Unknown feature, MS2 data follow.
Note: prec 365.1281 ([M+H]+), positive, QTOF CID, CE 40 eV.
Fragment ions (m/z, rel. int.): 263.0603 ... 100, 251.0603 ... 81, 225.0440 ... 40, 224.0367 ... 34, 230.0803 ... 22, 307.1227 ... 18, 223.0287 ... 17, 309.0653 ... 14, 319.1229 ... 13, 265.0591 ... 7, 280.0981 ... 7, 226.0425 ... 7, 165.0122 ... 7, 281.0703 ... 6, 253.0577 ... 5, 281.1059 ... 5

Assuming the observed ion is [M+H]+, M is 365.1281 - 1.0073 = 364.1208 Da.
109 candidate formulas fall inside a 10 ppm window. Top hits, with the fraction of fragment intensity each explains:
C14H14F2N8O2 +0.1 ppm, 90%
C16H17F5N2O2 -0.5 ppm, 95%
C16H20N4O4S +0.8 ppm, 98%
C12H25FO9S +1.4 ppm, 95%
C12H27F2N2O2PS2 -3.1 ppm, 93%
Fragment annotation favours C16H20N4O4S, with a +0.8 ppm error and RDBE of 9.
Product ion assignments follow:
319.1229 C15H19N4O2S+, loss of formic acid (or H2O + CO) (CH2O2)
309.0653 C12H13N4O4S+, loss of butene (C4H8)
307.1227 C14H19N4O2S+, loss of C2H2O2
263.0603 C11H11N4O2S+, loss of C5H10O2
251.0603 C10H11N4O2S+, loss of C6H10O2
225.0440 C8H9N4O2S+, loss of C8H12O2
223.0287 C8H7N4O2S+, loss of C8H14O2
Taken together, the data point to Cc1nc(SC2CCOC2=O)c2c(=O)n(C)c(=O)n(CC(C)C)c2n1 (C16H20N4O4S).
